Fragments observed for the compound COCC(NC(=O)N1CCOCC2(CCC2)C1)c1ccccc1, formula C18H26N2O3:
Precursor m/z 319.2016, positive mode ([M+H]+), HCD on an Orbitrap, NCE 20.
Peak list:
319.203 13 C18H27N2O3+
185.129 24 C9H17N2O2+
168.102 29 C9H14NO2+
142.123 100 C8H16NO+
135.080 20 C9H11O+
81.070 27 C6H9+
